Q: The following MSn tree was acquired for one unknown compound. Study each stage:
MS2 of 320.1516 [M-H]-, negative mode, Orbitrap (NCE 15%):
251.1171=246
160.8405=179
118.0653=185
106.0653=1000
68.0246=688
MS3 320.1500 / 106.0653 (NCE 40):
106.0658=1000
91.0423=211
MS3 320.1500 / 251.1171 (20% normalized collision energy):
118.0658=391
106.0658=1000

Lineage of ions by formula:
C18H18N5O-, minus C11H10N4O gives C7H8N-
Give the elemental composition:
C18H19N5O
Annotated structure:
Cc1cccc(NC(=O)NC(Cn2nccn2)c2ccccc2)c1
